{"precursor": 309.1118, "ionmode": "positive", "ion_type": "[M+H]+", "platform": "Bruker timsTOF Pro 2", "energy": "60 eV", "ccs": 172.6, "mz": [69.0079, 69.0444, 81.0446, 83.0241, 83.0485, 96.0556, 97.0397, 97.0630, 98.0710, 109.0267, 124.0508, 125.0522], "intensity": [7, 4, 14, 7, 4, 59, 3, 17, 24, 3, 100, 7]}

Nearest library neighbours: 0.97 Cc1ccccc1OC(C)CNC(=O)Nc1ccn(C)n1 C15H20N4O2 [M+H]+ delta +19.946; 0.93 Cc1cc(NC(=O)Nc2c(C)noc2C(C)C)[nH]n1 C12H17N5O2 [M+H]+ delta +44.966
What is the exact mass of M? 308.1040
Candidate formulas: C7H16F4N6OS (+0.9 ppm), C14H17ClN4O2 (+1.7 ppm), C14H25ClOS2 (+3.2 ppm); 53 CHNOPSFCl formulas within 10 ppm
Proposed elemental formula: C14H17ClN4O2
Loss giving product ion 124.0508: C9H12ClNO
Structure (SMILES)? N(CC(C)Oc1ccc(Cl)cc1)C(=O)Nc1ccn(C)n1
